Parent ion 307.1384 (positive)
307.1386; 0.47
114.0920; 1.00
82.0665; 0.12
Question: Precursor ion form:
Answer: [M+H]+
Question: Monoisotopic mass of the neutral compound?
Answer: 306.1304
Question: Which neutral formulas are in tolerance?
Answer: C12H17F3N4O2 (+2.5 ppm), C11H21F3O6 (+6.9 ppm), C7H15F5N8 (-9.3 ppm), C12H23ClN4OS (+9.8 ppm); 31 CHNOPSFCl formulas within 10 ppm
Question: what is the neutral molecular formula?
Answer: C12H17F3N4O2
Question: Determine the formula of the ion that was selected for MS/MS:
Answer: C12H18F3N4O2+
Question: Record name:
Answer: (2S,4S)-4-methoxy-1-methyl-N-[1-(2,2,2-trifluoroethyl)-1H-pyrazol-3-yl]pyrrolidine-2-carboxamide
Question: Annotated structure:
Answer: N(C(=O)C1CC(OC)CN1C)c1ccn(CC(F)(F)F)n1
Question: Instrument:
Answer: Bruker timsTOF Pro 2
Question: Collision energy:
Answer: 20 eV
Question: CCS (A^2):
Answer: 162.3
